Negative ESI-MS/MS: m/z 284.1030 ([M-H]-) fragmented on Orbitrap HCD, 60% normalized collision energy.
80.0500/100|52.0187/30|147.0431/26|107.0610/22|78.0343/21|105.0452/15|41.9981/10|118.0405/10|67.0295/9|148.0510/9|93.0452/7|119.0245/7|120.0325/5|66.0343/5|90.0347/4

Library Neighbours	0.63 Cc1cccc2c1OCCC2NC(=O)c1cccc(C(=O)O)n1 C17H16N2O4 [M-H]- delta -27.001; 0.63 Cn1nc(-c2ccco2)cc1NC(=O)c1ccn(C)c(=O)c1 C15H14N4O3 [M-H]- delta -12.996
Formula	C15H15N3O3
Fragments	148.0510 C7H6N3O-; 147.0431 C7H5N3O-; 120.0325 C6H4N2O-; 119.0245 C6H3N2O-; 118.0405 C6H4N3-; 52.0187 C3H2N-; 41.9981 CNO-
Diagnostic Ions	41.9981 = cyanate
Smiles	O=C(O)CCN(Cc1ccccc1)C(=O)c1ccnnc1
Name	3-[N-benzyl-1-(pyridazin-4-yl)formamido]propanoic acid
